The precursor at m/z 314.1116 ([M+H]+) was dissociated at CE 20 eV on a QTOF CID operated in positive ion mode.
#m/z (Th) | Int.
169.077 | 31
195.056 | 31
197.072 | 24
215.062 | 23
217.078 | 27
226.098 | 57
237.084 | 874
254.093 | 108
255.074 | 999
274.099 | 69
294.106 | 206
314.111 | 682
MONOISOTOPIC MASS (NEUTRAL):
313.1038
Suggest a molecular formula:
C14H14F3N3O2
Q: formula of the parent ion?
C14H15F3N3O2+
Can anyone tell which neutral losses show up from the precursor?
FH (hydrogen fluoride) to 294.106
Calculate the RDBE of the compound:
8
What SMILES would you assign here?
CNC(=O)C1CN(c2cc(C#N)ccc2C(F)(F)F)CCO1
